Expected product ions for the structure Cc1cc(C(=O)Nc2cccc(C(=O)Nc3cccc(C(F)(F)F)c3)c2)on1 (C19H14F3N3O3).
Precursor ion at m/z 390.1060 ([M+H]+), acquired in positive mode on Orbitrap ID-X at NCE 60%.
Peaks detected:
82.0286 100 C4H4NO+
104.0492 42 C7H6N+
110.0235 44 C5H4NO2+
120.0443 23 C7H6NO+
132.0443 69 C8H6NO+
146.0237 72 C8H4NO2+
160.0382 21
229.0614 22 C12H9N2O3+
